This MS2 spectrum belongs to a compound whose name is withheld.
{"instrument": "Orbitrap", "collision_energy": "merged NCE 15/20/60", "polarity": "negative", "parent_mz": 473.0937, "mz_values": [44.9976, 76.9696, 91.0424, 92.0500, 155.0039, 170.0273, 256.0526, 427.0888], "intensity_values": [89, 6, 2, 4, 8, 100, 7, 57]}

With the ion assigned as [M+HCOO]-, the free molecule has mass 473.0937 - 44.9982 = 428.0955.
Accurate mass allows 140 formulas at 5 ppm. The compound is C22H21ClN2O3S (-1.5 ppm, 13 rings plus double bonds).
Can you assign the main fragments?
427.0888 C22H20ClN2O3S-, loss of formic acid from the adduct (CH2O2)
256.0526 C15H11ClNO-, loss of C8H11NO4S
170.0273 C7H8NO2S-, loss of C16H14ClNO3
92.0500 C6H6N-, loss of C17H16ClNO5S
76.9696 CHO2S-, loss of C22H21ClN2O3
Candidate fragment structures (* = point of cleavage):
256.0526 *Cc1ccc(C(=O)NCc2ccccc2Cl)cc1
170.0273 *N(c1ccccc1)S(C)(=O)=O
92.0500 *N(*)c1ccccc1
76.9696 *S(C)(=O)=O
Hence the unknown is CS(=O)(=O)N(Cc1ccc(C(=O)NCc2ccccc2Cl)cc1)c1ccccc1, corresponding to C22H21ClN2O3S.
